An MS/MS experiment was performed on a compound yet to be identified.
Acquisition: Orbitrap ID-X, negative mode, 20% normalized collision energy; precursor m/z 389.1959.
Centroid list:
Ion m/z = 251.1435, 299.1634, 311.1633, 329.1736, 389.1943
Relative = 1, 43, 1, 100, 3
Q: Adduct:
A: [M-H]-
Q: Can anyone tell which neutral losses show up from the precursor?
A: C2H4O2 (acetic acid) to 329.1736
Q: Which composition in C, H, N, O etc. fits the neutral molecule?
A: C22H30O6
Q: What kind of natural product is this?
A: Terpenoids; Diterpenoids; Colensane and Clerodane diterpenoids
Q: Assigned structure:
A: CC(=O)OC1C=C(C(=O)O)C2(CO)CCC(C)C(C)(CCc3ccoc3)C2C1
